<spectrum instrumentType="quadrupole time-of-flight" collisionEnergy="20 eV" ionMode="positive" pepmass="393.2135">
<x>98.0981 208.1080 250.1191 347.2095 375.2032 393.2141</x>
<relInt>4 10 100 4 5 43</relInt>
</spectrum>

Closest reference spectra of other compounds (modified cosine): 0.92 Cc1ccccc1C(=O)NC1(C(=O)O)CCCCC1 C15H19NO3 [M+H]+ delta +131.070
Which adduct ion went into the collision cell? [M+H]+
Anyone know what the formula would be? C19H28N4O5
Translate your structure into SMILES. Cc1nc(N2CCOCC2)[nH]c(=O)c1CCC(=O)NC1(C(=O)O)CCCCC1
